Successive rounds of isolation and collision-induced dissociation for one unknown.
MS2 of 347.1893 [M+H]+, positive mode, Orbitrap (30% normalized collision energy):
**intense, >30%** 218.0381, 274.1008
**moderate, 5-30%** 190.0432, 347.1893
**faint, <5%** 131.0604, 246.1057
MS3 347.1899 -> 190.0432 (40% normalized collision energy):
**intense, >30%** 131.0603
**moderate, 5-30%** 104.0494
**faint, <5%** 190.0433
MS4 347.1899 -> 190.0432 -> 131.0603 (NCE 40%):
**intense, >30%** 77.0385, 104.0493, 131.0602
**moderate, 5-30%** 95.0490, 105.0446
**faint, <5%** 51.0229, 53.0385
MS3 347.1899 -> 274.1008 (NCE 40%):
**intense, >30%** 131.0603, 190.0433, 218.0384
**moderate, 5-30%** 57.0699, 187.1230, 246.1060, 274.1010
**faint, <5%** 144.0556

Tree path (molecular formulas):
C18H27N4OS+ -(C9H19NO)-> C9H8N3S+ -(CHNS)-> C8H7N2+
C18H27N4OS+ -(C4H11N)-> C14H16N3OS+
1. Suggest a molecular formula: C18H26N4OS
2. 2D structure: CCCCNc1nc(SCC(=O)NC(C)CC)nc2ccccc12
